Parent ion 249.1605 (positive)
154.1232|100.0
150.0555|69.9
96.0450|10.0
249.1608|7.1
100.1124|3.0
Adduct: [M+H]+
Formula: C14H20N2O2
Fragments: 154.1232 C9H16NO+, 150.0555 C8H8NO2+, 96.0450 C5H6NO+
Groups: amide; pyridine; piperidine
Smiles: CC1CCCCN1C(=O)CCn1ccccc1=O
Instrument: Bruker timsTOF Pro 2
Collision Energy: 20 eV
Ccs: 156.3
